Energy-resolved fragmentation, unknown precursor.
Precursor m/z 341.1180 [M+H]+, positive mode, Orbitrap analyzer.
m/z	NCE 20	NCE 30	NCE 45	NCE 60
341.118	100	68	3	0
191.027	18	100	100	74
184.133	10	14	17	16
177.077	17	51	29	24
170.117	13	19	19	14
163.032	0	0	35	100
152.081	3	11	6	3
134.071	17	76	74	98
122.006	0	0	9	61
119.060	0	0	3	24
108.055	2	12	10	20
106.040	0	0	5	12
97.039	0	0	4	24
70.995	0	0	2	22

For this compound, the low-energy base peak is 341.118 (C16H17N6OS+) and the high-energy base peak is 163.032 (C8H7N2S+).
{"formula": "C16H16N6OS", "smiles": "Cc1nc(-n2cccc2)sc1C(=O)N1CC(Nc2ncccn2)C1"}
